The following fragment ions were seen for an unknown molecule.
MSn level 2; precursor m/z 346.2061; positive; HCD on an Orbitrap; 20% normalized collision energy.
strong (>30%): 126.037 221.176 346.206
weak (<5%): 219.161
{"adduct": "[M+H]+", "precursor_ion": "C18H28N5S+", "fragments": "221.176 C12H21N4+; 126.037 C6H8NS+", "formula": "C18H27N5S", "smiles": "Cc1nc(C)c(CN2CCN(c3ccc(C(C)(C)C)nn3)CC2)s1"}
